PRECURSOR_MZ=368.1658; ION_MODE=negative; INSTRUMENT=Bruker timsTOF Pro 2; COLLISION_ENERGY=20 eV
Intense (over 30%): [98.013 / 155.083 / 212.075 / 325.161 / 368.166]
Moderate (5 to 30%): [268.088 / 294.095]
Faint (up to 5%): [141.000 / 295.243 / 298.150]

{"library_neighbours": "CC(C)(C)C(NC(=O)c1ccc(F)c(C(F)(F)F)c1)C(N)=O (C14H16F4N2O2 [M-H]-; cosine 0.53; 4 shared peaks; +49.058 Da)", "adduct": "[M-H]-", "formula": "C17H27N3O4S", "smiles": "CCN(CC)S(=O)(=O)c1ccc(C(=O)N(CC(N)=O)C(C)(C)C)cc1"}
